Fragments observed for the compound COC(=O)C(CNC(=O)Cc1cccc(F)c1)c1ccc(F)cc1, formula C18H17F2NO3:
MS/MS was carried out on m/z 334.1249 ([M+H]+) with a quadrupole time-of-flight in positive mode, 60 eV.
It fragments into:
139.055 [6%] 138.072 [28%] 121.045 [37%] 118.065 [23%] 117.057 [4%] 109.045 [100%] 101.039 [21%] 95.029 [2%] 91.055 [14%] 83.030 [12%] 75.023 [3%]
Ion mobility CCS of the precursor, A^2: 170.0
